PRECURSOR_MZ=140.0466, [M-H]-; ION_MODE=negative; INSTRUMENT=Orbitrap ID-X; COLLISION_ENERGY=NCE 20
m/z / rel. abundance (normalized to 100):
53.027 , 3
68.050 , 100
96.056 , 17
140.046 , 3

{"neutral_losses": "CO2 (carbon dioxide) to 96.056", "formula": "C5H7N3O2", "smiles": "Cc1nnn(C)c1C(=O)O", "name": "1,4-dimethyl-1-1,2,3-triazole-5-carboxylic acid"}
